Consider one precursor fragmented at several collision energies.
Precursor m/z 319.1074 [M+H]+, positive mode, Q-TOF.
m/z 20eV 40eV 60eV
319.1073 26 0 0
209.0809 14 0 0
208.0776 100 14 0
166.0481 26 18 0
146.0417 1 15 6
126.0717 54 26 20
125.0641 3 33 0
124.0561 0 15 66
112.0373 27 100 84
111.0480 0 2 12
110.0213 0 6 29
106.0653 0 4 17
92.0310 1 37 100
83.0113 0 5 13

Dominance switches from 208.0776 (C11H11FNO2+) to 92.0310 (C3H4F2N+) across the collision energy range.
Fragment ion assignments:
208.0776 C11H11FNO2+; 166.0481 C6H7F3NO+; 146.0417 C6H6F2NO+; 126.0717 C7H9FN+; 125.0641 C7H8FN+; 124.0561 C7H7FN+; 112.0373 C3H5F3N+; 111.0480 C6H6FN+
Give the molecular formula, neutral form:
C14H14F4N2O2
What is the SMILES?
Cc1ccc(NC(=O)C2CC(=O)N(CC(F)(F)F)C2)c(F)c1
